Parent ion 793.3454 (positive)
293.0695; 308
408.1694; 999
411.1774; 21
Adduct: [2M+Na]+
Neutral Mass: 385.1784
Formula: C16H27N5O4S
Rdbe: 6
Instrument: Bruker timsTOF Pro 2
Collision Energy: 20/40/60 eV combined
Ccs: 272.6
